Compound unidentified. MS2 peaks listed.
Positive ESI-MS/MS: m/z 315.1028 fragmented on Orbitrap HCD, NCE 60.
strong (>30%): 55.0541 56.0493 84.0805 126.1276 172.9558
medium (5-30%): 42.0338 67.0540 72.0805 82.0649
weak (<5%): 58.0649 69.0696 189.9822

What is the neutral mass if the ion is [M+H]+? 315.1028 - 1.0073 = 314.0955 Da.
Formula: C15H20Cl2N2O, +0.8 ppm, RDBE 6 (one of 31 candidates at 5 ppm).
Identify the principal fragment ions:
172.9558 C7H3Cl2O+, loss of C8H18N2
126.1276 C8H16N+, loss of C7H5Cl2NO
84.0805 C5H10N+, loss of C10H11Cl2NO; tetrahydropyridinium (piperidine type)
56.0493 C3H6N+, loss of C12H15Cl2NO
55.0541 C4H7+, loss of C11H14Cl2N2O
Substructure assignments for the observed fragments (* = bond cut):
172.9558 *C(=O)c1c(Cl)cccc1Cl
126.1276 *C1CCN(C(C)C)CC1
56.0493 *N(*)C(C)C
Match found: C15H20Cl2N2O / Clc1cccc(Cl)c1C(=O)NC1CCN(C(C)C)CC1
